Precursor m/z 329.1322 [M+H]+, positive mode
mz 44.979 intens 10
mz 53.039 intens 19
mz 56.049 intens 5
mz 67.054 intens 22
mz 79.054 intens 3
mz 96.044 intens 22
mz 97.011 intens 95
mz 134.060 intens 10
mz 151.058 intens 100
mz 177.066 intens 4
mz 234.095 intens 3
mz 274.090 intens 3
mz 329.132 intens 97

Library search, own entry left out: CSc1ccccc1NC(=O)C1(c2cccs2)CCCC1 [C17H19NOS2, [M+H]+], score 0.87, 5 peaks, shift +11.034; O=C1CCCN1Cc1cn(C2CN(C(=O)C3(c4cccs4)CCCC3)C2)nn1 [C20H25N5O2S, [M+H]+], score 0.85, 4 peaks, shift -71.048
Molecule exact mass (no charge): 328.1245
Give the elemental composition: C18H20N2O2S
Precursor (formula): C18H21N2O2S+
Interpreted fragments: 151.058 C9H11S+; 97.011 C5H5S+; 96.044 C5H6NO+
Connectivity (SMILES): C1CCCC1(C(=O)N1CC(Oc2cccnc2)C1)c1cccs1
Instrument: Orbitrap ID-X, MSn scans merged into one pseudo-MS2
Energy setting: NCE 20/30/40/60 merged
